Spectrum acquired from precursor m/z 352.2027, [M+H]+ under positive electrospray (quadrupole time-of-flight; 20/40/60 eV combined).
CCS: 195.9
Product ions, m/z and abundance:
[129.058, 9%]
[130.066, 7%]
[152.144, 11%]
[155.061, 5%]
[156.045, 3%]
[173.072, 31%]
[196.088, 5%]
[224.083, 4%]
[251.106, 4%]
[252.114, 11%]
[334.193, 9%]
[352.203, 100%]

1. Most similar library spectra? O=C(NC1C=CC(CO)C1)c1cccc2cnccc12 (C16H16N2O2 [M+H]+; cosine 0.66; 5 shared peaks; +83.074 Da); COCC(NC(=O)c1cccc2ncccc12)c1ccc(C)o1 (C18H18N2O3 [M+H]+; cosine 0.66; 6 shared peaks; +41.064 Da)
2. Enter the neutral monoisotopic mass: 351.1947
3. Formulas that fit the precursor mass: C16H28F3N3S (-0.5 ppm), C21H25N3O2 (+2.1 ppm), C16H23F2N7 (-8.2 ppm); 32 CHNOPSFCl formulas within 10 ppm
4. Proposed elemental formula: C21H25N3O2
5. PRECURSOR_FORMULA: C21H26N3O2+
6. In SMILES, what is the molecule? O=C(NC1CCCN(C2CCCCC2)C1=O)c1ccnc2ccccc12
